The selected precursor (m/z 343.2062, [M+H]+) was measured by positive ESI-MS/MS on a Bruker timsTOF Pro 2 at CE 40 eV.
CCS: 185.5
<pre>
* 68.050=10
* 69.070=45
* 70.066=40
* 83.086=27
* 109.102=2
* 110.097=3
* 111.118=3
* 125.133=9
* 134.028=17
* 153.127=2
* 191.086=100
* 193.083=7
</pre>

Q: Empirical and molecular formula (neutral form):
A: C17H30N2O3S
Q: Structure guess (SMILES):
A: CC1(C)CCCC(CC(=O)N2CCC(S(=O)(=O)NC3CC3)C2)C1
